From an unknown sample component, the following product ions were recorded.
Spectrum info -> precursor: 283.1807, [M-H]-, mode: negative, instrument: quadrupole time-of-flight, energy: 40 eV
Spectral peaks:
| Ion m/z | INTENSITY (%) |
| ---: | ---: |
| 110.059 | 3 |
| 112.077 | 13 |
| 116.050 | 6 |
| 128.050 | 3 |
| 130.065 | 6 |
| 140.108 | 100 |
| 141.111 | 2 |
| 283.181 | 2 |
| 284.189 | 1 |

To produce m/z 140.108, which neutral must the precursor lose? C10H9N. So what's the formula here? C18H24N2O. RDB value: 8. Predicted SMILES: CCC1(C(=O)NCCc2c[nH]c3ccccc23)CCCC1.
